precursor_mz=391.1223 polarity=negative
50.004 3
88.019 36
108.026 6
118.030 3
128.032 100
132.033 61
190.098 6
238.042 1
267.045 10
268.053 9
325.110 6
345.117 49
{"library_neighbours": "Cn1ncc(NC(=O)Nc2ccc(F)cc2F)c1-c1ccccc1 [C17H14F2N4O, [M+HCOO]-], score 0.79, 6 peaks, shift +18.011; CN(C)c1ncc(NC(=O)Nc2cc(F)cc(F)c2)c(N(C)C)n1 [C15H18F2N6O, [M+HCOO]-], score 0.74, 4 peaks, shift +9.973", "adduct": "[M+HCOO]-", "formula": "C17H16F2N4O2", "fragments": "345.117 C17H15F2N4O2-, 132.033 C7H4N2O-, 128.032 C6H4F2N-", "smiles": "CN(C)Cc1noc2ccc(NC(=O)Nc3c(F)cccc3F)cc12", "instrument": "Orbitrap ID-X, MSn scans merged into one pseudo-MS2", "collision_energy": "NCE 15/20/40/60 merged"}
